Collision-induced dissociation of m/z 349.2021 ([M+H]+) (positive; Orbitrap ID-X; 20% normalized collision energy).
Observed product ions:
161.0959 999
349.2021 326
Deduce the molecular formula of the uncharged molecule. C21H24N4O
Annotated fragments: 161.0959 C11H13O+
RDBE: 12
Predicted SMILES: Cc1ccc(-c2nc(N)n(C(=O)c3ccc(C(C)(C)C)cc3)n2)cc1C
